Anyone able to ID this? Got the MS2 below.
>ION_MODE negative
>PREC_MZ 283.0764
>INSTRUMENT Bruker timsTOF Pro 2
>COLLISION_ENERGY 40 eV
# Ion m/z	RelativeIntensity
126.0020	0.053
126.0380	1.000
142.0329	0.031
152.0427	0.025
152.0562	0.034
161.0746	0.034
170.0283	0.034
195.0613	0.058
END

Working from [M-H]-: M = 283.0764 + 1.0073 = 284.0837 Da.
Elemental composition C12H16N2O4S (+2.1 ppm, RDBE 6), picked from 43 formulas within 10 ppm.
Sub-formulas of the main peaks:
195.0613 C9H11N2OS-, loss of C3H4O3
142.0329 C6H8NOS-, loss of C6H7NO3
126.0380 C6H8NS-, loss of C6H7NO4
Give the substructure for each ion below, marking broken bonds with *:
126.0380 *c1csc(C(C)C)n1
The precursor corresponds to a C12H16N2O4S species with structure CC(C)c1nc(C(=O)N2CCOC(C(=O)O)C2)cs1.
